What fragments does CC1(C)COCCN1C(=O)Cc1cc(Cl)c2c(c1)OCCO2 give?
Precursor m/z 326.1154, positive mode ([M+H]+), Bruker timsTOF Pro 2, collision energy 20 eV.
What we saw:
ions = [
    (116.1082, 7, "C6H14NO+"),
    (183.0216, 8, "C9H8ClO2+"),
    (237.0686, 4, "C13H14ClO2+"),
    (254.0584, 100, "C12H13ClNO3+"),
    (326.1163, 54, "C16H21ClNO4+")
]
